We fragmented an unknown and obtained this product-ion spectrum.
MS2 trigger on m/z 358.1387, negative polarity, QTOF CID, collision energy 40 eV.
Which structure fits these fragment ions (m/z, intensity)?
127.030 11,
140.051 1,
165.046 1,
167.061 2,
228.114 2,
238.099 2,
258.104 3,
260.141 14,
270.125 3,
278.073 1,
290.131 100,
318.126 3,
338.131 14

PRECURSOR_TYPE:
[M-H]-
Neutral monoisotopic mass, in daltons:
359.1457
Calculated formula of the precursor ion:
C16H19F3N3O3-
Determine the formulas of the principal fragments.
338.131 C16H18F2N3O3-; 290.131 C15H17FN3O2-; 260.141 C14H18N3O2-
What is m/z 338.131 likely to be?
C16H18F2N3O3-
What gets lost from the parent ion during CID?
FH (hydrogen fluoride) to 338.131
What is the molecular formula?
C16H20F3N3O3
rdbe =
7
functional_groups:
amide, methoxy, benzene ring, imidazole, trifluoromethyl
Elucidated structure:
CCN(CC(C)OC)C(=O)c1ccc2c(c1)[nH]c(=O)n2CC(F)(F)F
